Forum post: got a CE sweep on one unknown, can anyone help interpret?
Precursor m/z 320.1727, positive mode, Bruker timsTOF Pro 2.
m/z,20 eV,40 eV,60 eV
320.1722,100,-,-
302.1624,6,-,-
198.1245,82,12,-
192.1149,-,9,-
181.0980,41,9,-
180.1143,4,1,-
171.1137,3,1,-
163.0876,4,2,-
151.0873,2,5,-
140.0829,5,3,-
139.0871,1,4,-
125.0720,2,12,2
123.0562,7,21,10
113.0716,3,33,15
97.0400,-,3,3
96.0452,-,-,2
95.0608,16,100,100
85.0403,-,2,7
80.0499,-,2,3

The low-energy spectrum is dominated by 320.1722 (C15H22N5O3+), the high-energy spectrum by 95.0608 (C5H7N2+).
Adduct: [M+H]+
Fragments: 198.1245 C9H16N3O2+, 181.0980 C9H13N2O2+, 125.0720 C6H9N2O+, 123.0562 C6H7N2O+, 113.0716 C5H9N2O+, 95.0608 C5H7N2+
Formula: C15H21N5O3
Name: N-[(3S,4S)-4-[(1-ethyl-1H-pyrazol-4-yl)oxy]oxolan-3-yl]-2-(1-methyl-1H-pyrazol-4-yl)acetamide
Smiles: CCn1cc(OC2COCC2NC(=O)Cc2cnn(C)c2)cn1
